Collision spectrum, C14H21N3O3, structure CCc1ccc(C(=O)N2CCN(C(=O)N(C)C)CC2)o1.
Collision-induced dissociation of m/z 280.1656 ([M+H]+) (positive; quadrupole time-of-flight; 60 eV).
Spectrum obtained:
m/z 65.0386 rel 0.05 id C5H5+
m/z 67.0544 rel 0.09 id C5H7+
m/z 72.0447 rel 0.45 id C3H6NO+
m/z 80.0256 rel 0.05
m/z 108.0210 rel 0.12
m/z 123.0445 rel 1.00 id C7H7O2+
